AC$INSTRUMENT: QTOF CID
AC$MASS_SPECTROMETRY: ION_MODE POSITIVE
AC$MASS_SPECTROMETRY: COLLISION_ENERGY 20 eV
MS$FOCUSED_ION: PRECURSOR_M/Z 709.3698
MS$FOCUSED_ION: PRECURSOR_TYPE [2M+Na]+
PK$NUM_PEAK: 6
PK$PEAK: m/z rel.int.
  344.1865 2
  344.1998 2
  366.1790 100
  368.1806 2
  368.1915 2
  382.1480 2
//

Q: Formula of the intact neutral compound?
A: C19H25N3O3
